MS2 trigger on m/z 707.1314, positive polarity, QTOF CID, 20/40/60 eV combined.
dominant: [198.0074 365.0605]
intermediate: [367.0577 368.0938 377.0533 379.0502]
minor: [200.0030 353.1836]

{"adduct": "[2M+Na]+", "formula": "C14H18N2O4S2", "groups": "sulfone, benzene ring", "smiles": "CC(C)c1ccc(S(=O)Cc2nc(CS(C)(=O)=O)no2)cc1", "name": "3-(methanesulfonylmethyl)-5-{[4-(propan-2-yl)benzenesulfinyl]methyl}-1,2,4-oxadiazole"}
